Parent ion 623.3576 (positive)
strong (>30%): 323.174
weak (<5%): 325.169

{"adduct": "[2M+Na]+", "formula": "C18H24N2O2", "precursor_ion": "C36H48N4NaO4+", "fragments": "323.174 C18H24N2NaO2+", "rdbe": "8", "instrument": "Bruker timsTOF Pro 2", "collision_energy": "20 eV", "ccs": "249.4"}
